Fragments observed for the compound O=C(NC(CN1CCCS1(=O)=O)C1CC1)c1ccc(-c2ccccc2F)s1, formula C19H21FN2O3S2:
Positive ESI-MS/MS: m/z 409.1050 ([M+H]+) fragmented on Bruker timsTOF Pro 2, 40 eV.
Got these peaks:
m_z = [96.0815, 122.0278, 124.1128, 133.0454, 134.0276, 179.0333, 188.0747, 205.0125, 222.0389, 288.0860]
rel_int = [6, 8, 2, 6, 37, 3, 3, 100, 4, 2]
